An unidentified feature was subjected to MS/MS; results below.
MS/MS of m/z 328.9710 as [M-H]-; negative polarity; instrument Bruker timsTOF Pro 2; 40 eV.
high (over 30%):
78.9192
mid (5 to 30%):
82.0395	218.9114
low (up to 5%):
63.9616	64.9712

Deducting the [M-H]- adduct from the precursor gives 328.9710 + 1.0073 = 329.9783 Da.
The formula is C10H11BrN4O2S (-1.0 ppm, RDBE 7).
The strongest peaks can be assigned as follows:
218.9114 C6H4BrO2S-, loss of C4H6N4
82.0395 C3H4N3-, loss of C7H6BrNO2S
78.9192 Br-, loss of C10H10N4O2S; bromide
Structural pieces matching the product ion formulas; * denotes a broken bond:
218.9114 *S(=O)(=O)c1ccccc1Br
82.0395 *c1ncnn1C
So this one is 2-bromo-N-[(1-methyl-1H-1,2,4-triazol-5-yl)methyl]benzene-1-sulfonamide, C10H11BrN4O2S, with SMILES Brc1ccccc1S(=O)(=O)NCc1ncnn1C.
